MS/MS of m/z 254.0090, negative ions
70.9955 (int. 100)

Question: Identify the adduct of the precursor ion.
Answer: [M-H]-
Question: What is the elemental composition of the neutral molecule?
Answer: C11H7F2NO2S
Question: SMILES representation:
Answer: c1cc(F)c(F)cc1-c1nc(CC(=O)O)cs1
Question: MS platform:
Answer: Orbitrap ID-X
Question: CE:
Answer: 60% (normalized)
